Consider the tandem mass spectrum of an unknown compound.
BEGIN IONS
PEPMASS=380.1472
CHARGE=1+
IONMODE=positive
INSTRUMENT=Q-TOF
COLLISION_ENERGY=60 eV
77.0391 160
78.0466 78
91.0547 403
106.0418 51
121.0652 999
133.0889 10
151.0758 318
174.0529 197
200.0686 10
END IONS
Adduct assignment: [M+H]+. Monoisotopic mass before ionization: 379.1395. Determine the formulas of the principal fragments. 174.0529 C8H7F3N+; 151.0758 C9H11O2+; 121.0652 C8H9O+; 106.0418 C7H6O+; 91.0547 C7H7+; 78.0466 C6H6+; 77.0391 C6H5+. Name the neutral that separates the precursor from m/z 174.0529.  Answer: C12H14O3. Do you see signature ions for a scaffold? 121.0652 = methoxybenzyl; 91.0547 = benzyl/tropylium; 77.0391 = phenyl. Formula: C20H20F3NO3. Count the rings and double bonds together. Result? 10. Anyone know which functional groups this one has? amide; methoxy; benzene ring; trifluoromethyl. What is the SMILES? COc1ccc(CC(=O)N2CCCc3cc(C(F)(F)F)ccc32)c(OC)c1.
